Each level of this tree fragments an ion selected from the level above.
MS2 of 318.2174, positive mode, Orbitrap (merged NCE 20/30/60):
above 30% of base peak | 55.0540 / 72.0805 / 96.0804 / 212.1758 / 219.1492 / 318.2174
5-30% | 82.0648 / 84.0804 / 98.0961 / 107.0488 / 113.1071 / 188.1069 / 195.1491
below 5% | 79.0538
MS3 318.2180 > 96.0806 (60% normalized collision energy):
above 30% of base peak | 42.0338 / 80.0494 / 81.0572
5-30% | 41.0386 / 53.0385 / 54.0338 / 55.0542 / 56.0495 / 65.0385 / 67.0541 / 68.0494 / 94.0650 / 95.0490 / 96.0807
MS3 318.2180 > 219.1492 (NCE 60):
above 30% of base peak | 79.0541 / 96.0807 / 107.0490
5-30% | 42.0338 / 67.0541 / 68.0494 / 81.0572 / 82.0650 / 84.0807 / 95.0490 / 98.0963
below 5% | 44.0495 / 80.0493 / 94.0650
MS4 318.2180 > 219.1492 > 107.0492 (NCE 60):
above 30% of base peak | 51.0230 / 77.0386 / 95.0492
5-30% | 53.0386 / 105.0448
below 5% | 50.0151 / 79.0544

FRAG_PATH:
C18H28N3O2+ -(C12H18N2O2)-> C6H10N+
C18H28N3O2+ -(C5H9NO)-> C13H19N2O+ -(C6H12N2)-> C7H7O+
Q: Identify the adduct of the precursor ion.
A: [M+H]+
Q: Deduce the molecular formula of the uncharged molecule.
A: C18H27N3O2
Q: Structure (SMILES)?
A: CC(C)C(N)C(=O)N1CCC2(CC1)CNCc1ccccc1O2
